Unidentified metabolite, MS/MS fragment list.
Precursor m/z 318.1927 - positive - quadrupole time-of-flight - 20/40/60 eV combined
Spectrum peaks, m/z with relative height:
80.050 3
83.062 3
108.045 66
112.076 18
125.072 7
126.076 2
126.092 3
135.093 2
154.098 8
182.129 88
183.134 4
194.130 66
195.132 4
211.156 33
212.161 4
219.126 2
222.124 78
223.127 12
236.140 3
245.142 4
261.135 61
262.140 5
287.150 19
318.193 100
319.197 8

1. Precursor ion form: [M+H]+
2. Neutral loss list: CH5N (methylamine) to 287.150
3. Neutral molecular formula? C16H23N5O2
4. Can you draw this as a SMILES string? CN1CCOC(CNC(=O)Cc2ccc[nH]2)C1c1ccnn1C
5. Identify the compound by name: N-{[(2S,3S)-4-methyl-3-(1-methyl-1H-pyrazol-5-yl)morpholin-2-yl]methyl}-2-(1H-pyrrol-2-yl)acetamide
